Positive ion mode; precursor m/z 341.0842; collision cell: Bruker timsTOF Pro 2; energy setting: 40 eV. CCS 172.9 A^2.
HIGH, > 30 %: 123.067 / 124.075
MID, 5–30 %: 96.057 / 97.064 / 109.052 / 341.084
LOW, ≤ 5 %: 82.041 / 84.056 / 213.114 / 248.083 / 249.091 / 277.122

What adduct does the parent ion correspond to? [M+H]+
So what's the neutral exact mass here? 340.0761
Give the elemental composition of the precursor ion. C14H18ClN4O2S+
Peak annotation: 123.067 C5H7N4+, 109.052 C4H5N4+, 96.057 C4H6N3+
m/z 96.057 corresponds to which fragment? C4H6N3+
Which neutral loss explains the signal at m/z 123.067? C9H11ClO2S
Q: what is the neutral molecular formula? C14H17ClN4O2S
Determine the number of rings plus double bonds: 8
Predicted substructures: aniline nitrogen, sulfonamide, benzene ring, aryl chloride
What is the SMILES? c1(CCC)ccc(Cl)c(S(=O)(=O)N2CCCn3ncnc32)c1
